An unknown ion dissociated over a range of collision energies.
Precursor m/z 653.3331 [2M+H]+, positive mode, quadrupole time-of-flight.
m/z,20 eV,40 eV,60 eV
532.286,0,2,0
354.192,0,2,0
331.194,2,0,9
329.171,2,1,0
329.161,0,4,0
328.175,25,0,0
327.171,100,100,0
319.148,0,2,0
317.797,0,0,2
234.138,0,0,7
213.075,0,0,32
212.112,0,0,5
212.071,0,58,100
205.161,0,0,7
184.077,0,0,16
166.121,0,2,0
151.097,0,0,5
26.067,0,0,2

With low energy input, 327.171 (C19H23N2O3+) is the prominent product ion; with high energy input, 212.071 (C13H10NO2+) is.
Question: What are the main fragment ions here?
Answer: 327.171 C19H23N2O3+; 212.071 C13H10NO2+; 184.077 C12H10NO+
Question: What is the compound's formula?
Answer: C19H22N2O3
Question: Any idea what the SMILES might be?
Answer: CCOC1CCN(C(=O)c2ccc(Oc3ccc(C)cn3)cc2)C1
